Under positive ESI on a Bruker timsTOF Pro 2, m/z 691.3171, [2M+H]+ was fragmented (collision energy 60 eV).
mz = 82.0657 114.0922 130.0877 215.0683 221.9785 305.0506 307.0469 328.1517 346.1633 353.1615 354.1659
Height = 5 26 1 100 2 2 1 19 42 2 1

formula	C17H22F3NO3
fragments	328.1517 C17H21F3NO2+, 215.0683 C11H10F3O+, 114.0922 C6H12NO+, 82.0657 C5H8N+
smiles	COC1CC(CO)N(C(=O)c2ccc(C(C)(C)C(F)(F)F)cc2)C1
